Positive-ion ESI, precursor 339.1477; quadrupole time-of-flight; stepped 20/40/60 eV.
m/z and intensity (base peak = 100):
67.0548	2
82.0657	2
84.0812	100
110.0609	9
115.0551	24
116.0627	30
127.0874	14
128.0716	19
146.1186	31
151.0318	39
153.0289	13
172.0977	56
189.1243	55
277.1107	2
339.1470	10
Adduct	[M+H]+
Formula	C17H23ClN2O3
Smiles	c1cc(Cl)c2c(c1)C(NC(=O)N1CCCC(OCCO)C1)CC2
